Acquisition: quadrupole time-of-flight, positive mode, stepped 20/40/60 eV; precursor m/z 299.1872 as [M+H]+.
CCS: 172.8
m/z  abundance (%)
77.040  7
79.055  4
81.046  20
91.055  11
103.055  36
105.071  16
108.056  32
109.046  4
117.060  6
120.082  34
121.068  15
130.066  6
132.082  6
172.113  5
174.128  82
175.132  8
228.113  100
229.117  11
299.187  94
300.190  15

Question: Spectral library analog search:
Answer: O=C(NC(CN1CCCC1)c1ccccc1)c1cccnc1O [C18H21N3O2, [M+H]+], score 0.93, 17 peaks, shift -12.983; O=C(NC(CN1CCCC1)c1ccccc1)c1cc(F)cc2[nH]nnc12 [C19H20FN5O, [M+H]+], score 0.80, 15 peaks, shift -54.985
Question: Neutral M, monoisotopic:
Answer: 298.1794
Question: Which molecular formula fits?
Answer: C17H22N4O
Question: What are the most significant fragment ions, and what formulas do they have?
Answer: 228.113 C13H14N3O+; 174.128 C12H16N+; 120.082 C8H10N+; 108.056 C5H6N3+; 103.055 C8H7+
Question: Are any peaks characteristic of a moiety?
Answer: 91.055 = benzyl/tropylium, 77.040 = phenyl
Question: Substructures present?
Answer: amide, tertiary amine, benzene ring, pyrrolidine, pyrazole
Question: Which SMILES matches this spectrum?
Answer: O=C(Cc1ccn[nH]1)NC(CN1CCCC1)c1ccccc1
